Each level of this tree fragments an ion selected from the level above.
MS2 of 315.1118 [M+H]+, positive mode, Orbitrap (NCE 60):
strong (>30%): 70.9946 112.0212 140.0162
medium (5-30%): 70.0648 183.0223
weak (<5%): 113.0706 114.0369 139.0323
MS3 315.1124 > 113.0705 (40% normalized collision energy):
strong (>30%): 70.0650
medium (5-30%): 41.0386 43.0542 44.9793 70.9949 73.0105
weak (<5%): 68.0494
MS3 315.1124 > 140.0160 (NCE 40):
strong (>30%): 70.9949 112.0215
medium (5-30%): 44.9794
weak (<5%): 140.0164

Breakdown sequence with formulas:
C12H19N4O4S+ -(C7H10N2O3S)-> C5H9N2O+
C12H19N4O4S+ -(C6H13N3O3)-> C6H6NOS+
Formula: C12H18N4O4S
Smiles: Cc1nc(C)c(C(=O)NC(CCCNC(N)=O)C(=O)O)s1
